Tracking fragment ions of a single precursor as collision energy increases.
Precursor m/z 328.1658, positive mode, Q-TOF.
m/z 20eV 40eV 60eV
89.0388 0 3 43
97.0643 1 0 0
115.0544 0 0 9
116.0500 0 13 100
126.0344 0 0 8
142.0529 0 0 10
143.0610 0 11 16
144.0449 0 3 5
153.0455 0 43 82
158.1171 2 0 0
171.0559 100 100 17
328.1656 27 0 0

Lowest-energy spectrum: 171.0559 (C10H7N2O+) on top. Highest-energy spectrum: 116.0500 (C8H6N+) on top.
adduct: [M+H]+
formula: C18H21N3O3
smiles: O=C(c1ccccc1-c1cn[nH]c1)N1CCOC(C2CCCO2)C1
